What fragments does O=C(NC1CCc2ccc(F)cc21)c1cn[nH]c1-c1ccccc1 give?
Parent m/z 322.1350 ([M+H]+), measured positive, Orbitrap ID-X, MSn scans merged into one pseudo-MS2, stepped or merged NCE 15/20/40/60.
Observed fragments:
51.023 5
63.023 3
77.039 12 C6H5+
89.039 9 C7H5+
91.054 4 C7H7+
95.049 15
104.049 7 C7H6N+
105.045 3
109.045 7 C7H6F+
115.054 15 C9H7+
116.049 15 C8H6N+
118.065 4 C8H8N+
130.029 2 C8H4NO+
133.045 5 C9H6F+
135.060 45 C9H8F+
144.044 22 C9H6NO+
145.076 9 C9H9N2+
171.055 84 C10H7N2O+
188.082 100 C10H10N3O+
322.136 9 C19H17FN3O+
